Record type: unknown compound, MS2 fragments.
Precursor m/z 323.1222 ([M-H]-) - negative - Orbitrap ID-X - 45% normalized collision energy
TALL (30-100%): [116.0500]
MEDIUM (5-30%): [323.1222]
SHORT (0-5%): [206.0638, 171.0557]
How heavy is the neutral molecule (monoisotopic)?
324.1296
Looking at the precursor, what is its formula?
C19H19N2OS-
Determine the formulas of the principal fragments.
116.0500 C8H6N-
What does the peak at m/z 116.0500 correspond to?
C8H6N-
Which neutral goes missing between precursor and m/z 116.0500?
C11H13NOS
Identify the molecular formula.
C19H20N2OS
Q: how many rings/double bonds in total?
11
Can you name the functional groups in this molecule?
amide; benzene ring; indole; thiophene
Output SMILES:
c1c(C(=O)NCC2(c3ccsc3)CCCC2)[nH]c2ccccc12
